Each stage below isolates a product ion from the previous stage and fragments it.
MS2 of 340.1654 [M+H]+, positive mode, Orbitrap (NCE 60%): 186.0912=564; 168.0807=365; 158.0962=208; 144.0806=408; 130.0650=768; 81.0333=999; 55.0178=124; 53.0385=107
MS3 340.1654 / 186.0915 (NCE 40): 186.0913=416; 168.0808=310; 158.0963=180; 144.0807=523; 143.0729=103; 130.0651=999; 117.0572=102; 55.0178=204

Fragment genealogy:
C19H22N3O3+, minus C7H10N2O2 gives C12H12NO+
Question: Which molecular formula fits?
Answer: C19H21N3O3
Question: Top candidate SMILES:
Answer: O=C(CCCc1c[nH]c2ccccc12)NCC(=O)NCc1ccco1
